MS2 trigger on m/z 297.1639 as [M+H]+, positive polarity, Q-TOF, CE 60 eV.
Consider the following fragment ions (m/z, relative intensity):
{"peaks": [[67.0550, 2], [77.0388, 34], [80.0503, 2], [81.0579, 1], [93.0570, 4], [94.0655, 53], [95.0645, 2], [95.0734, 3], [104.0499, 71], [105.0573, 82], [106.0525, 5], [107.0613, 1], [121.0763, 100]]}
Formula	C15H24N2O2S
Name	N-[5-(cycloheptylamino)-2-methylphenyl]methanesulfonamide
Smiles	Cc1ccc(NC2CCCCCC2)cc1NS(C)(=O)=O
